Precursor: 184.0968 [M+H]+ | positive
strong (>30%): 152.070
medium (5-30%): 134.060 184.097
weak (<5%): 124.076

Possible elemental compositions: C9H13NO3 (-0.1 ppm), C7H15F2NS (+1.1 ppm), C4H14ClN5O (+4.6 ppm). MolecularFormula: C9H13NO3. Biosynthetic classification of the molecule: Alkaloids / Nicotinic acid alkaloids / Pyridine alkaloids. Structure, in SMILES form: COCc1c(CO)cnc(C)c1O. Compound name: Ginkgotoxin. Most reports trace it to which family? Ginkgoaceae. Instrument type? Orbitrap ID-X. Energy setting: NCE 20%.
